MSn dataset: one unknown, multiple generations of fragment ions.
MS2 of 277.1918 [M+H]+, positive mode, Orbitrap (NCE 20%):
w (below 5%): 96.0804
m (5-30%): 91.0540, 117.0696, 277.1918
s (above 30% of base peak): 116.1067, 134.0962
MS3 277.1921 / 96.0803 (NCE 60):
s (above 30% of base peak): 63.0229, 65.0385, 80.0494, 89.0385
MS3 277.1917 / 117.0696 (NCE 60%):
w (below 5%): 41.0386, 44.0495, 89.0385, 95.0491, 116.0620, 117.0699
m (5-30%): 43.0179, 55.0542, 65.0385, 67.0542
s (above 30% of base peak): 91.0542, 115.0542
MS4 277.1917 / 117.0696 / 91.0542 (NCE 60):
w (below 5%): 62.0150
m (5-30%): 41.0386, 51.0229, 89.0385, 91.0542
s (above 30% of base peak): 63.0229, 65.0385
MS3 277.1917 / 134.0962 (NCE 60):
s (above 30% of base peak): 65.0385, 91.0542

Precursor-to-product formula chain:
C16H25N2O2+, minus C10H15NO2 gives C6H10N+
C16H25N2O2+, minus C7H16N2O2 gives C9H9+, minus C2H2 gives C7H7+
C16H25N2O2+, minus C7H13NO2 gives C9H12N+
Q: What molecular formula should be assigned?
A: C16H24N2O2
Q: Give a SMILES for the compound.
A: CN(C(=O)C(N)CCc1ccccc1)C1CCOCC1
